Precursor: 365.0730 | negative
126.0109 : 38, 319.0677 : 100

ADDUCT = [M+HCOO]-
CANDIDATE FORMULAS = C16H17ClN2OS (-0.7 ppm), C9H17FO11 (-2.2 ppm), C11H17ClF4N2S (+3.4 ppm), C11H11F3N4O4 (+4.9 ppm); 34 CHNOPSFCl formulas within 5 ppm
FORMULA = C16H17ClN2OS
FRAGMENTS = 319.0677 C16H16ClN2OS-, 126.0109 C6H5ClN-
SMILES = COc1ccc(CCNC(=S)Nc2cccc(Cl)c2)cc1
NAME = 1-(3-chlorophenyl)-3-[2-(4-methoxyphenyl)ethyl]thiourea
INSTRUMENT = Orbitrap ID-X
COLLISION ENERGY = NCE 20
